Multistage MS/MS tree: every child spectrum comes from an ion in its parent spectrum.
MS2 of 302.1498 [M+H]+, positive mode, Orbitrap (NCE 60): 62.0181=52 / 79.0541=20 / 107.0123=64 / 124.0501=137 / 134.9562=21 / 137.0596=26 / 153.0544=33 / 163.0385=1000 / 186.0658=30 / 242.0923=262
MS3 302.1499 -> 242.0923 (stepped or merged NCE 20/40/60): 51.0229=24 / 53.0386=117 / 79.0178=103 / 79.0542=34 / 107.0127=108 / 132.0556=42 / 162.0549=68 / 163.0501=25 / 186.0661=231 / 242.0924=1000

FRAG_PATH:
C16H20N3O3+ -(C3H8O)-> C13H12N3O2+
Identify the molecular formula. C16H19N3O3
Putative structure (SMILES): CC(C)n1nc(C)cc1NC(=O)c1ccc2c(c1)OCCO2
